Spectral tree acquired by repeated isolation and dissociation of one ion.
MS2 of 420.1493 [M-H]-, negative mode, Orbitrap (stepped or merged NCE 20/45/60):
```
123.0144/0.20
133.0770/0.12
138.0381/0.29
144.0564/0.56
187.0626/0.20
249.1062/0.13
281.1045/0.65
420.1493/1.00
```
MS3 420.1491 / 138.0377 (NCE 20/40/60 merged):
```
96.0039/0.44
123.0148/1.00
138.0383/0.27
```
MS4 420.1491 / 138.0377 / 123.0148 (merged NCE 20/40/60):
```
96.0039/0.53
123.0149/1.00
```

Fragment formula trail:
C22H22N5O2S-, minus C15H14N4O2 gives C7H8NS-, minus CH3 gives C6H5NS-
{"formula": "C22H23N5O2S", "name": "N-[3-(METHYLSULFANYL)PHENYL]-1-[5-(PYRIDIN-4-YL)-1H-PYRAZOLE-3-CARBONYL]PIPERIDINE-4-CARBOXAMIDE", "smiles": "CSc1cccc(NC(=O)C2CCN(C(=O)c3cc(-c4ccncc4)n[nH]3)CC2)c1"}
